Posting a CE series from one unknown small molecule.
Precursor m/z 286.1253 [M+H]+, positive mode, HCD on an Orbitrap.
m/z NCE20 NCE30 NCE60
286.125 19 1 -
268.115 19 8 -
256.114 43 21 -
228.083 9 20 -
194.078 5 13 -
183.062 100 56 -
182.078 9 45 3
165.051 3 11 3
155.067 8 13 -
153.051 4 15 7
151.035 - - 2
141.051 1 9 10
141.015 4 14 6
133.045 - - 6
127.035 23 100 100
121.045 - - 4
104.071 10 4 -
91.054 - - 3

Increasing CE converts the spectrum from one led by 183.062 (C10H9F2O+) to one led by 127.035 (C7H5F2+).
Q: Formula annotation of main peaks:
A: 268.115 C14H16F2NO2+, 256.114 C13H16F2NO2+, 228.083 C11H12F2NO2+, 194.078 C11H10F2N+, 183.062 C10H9F2O+, 182.078 C10H10F2N+, 165.051 C10H7F2+, 155.067 C9H9F2+
Q: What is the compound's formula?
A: C14H17F2NO3
Q: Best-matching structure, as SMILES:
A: CCOC(=O)CNC1CCOC1c1ccc(F)c(F)c1
Q: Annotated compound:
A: rac-ethyl 2-{[(2R,3S)-2-(3,4-difluorophenyl)oxolan-3-yl]amino}acetate
